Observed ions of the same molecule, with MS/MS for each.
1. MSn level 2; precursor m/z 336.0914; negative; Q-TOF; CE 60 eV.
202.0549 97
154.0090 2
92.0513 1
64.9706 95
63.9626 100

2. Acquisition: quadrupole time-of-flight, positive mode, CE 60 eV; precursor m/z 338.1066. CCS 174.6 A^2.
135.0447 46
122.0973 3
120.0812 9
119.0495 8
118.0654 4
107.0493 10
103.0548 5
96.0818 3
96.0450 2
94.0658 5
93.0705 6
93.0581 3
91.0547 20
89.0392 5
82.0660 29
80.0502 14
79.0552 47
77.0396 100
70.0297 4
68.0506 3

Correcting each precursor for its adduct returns 337.0987 from 336.0914 as [M-H]-; 337.0993 from 338.1066 as [M+H]+.
Which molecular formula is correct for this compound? C16H19NO5S
Which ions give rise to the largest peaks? from the [M-H]- precursor, 202.0549 C8H12NO3S-; 64.9706 HO2S-; 63.9626 O2S-
Inferred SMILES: Cc1ccc(S(=O)(=O)N2CC3C4CCC(O4)C3C2)cc1C(=O)O
